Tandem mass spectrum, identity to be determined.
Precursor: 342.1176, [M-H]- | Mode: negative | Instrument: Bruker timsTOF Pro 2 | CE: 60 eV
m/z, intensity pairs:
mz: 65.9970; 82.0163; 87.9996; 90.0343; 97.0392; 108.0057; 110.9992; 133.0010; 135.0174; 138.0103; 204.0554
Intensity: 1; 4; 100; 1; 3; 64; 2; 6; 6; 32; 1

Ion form [M-H]-; neutral M computed as 342.1176 + 1.0073 = 343.1249.
Accurate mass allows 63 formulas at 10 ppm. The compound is C14H16F3N5O2 (-2.1 ppm, 8 rings plus double bonds).
Assigned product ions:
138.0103 C5HFN3O-, loss of C9H14F2N2O
135.0174 C4H2F3N2-, loss of C10H13N3O2
133.0010 C4F3N2-, loss of C10H15N3O2
97.0392 C4H5N2O-, loss of C10H10F3N3O
Candidate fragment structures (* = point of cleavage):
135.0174 *c1[nH]ncc1C(F)(F)F
133.0010 *c1[nH]ncc1C(F)(F)F
97.0392 *Oc1cnn(C)c1
Answer: N-[(1S,2R)-2-[(1-methyl-1H-pyrazol-4-yl)oxy]cyclopentyl]-4-(trifluoromethyl)-1H-pyrazole-5-carboxamide; C14H16F3N5O2; Cn1cc(OC2CCCC2NC(=O)c2[nH]ncc2C(F)(F)F)cn1
